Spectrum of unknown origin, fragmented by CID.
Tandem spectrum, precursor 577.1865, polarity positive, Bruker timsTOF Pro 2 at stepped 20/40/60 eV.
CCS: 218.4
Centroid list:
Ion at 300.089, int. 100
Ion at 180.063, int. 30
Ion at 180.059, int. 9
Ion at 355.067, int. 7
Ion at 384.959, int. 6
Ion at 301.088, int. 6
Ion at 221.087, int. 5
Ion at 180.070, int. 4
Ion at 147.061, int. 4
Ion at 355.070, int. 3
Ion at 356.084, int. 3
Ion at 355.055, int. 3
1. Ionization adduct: [2M+Na]+
2. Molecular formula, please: C11H19NO5S
3. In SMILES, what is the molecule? CC(C)(C)S(=O)(=O)CC(=O)N1CCC(C(=O)O)C1
